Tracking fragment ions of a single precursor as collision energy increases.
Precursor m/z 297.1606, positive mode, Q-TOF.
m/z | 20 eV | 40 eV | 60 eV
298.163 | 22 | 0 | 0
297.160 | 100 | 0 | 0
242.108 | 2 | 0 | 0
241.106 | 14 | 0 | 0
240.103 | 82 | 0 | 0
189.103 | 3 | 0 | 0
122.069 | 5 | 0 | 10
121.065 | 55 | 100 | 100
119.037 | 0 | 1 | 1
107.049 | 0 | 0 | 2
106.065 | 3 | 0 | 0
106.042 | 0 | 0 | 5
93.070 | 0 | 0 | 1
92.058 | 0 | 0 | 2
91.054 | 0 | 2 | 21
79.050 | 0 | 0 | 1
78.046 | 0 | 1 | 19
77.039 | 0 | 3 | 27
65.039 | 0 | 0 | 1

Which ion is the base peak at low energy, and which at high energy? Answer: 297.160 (C18H21N2O2+) and 121.065 (C8H9O+), respectively.
Adduct:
[M+H]+
Annotated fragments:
240.103 C15H14NO2+, 121.065 C8H9O+, 91.054 C7H7+, 78.046 C6H6+, 77.039 C6H5+
Which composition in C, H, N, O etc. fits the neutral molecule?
C18H20N2O2
Structure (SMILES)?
c1cc(OC)ccc1CNc1ccc(C(=O)NCC=C)cc1
